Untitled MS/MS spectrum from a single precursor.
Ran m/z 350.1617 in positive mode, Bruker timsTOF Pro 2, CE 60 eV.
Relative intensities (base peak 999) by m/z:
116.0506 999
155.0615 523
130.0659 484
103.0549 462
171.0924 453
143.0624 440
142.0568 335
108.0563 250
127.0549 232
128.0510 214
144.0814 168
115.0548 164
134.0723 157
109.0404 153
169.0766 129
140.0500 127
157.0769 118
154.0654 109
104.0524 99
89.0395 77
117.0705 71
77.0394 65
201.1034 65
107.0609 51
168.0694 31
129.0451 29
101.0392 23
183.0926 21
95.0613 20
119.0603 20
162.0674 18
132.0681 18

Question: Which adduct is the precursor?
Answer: [M+H]+
Question: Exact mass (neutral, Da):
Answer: 349.1539
Question: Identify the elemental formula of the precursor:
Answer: C19H20N5O2+
Question: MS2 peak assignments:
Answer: 171.0924 C11H11N2+, 155.0615 C10H7N2+, 130.0659 C9H8N+, 116.0506 C8H6N+, 103.0549 C8H7+
Question: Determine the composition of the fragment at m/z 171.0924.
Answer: C11H11N2+
Question: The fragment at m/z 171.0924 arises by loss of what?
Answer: C8H9N3O2
Question: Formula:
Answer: C19H19N5O2
Question: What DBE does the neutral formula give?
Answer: 13
Question: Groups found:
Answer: tertiary amine; nitrile; benzene ring; morpholine; pyrazole
Question: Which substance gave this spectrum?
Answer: 3-(4-{[3-(1-methyl-1H-pyrazol-4-yl)-1,2-oxazol-5-yl]methyl}morpholin-2-yl)benzonitrile
Question: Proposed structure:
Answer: Cn1cc(-c2cc(CN3CCOC(c4cccc(C#N)c4)C3)on2)cn1
